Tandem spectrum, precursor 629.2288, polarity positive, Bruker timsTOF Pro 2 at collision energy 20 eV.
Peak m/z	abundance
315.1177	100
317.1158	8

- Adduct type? [2M+H]+
- Neutral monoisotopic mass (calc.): 314.1100
- Assigned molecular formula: C14H19FN2O3S
